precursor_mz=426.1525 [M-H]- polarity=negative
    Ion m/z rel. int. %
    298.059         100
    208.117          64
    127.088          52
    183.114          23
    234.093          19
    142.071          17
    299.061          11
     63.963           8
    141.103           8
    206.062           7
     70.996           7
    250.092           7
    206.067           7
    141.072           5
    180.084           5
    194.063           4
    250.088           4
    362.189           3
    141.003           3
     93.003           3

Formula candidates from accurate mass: C19H29N3O4S2 (-0.4 ppm), C16H27F2N3O6S (+2.1 ppm), C19H23F6NO3 (+3.7 ppm), C18H34ClNO4S2 (-4.7 ppm), C22H31ClFNS2 (+6.4 ppm); 160 CHNOPSFCl formulas within 10 ppm
Determine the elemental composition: C19H29N3O4S2
Annotate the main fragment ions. 298.059 C13H16NO3S2-, 183.114 C9H15N2O2-, 127.088 C6H11N2O-
Name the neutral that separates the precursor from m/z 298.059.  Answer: C6H12N2O
Which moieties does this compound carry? amide; sulfone; piperazine; thiazole
Tentative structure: CC(=O)N1CCN(C(=O)C(C)S(=O)(=O)Cc2csc(C3CCCCC3)n2)CC1
MS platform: Bruker timsTOF Pro 2
CE: 40 eV
CCS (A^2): 201.5
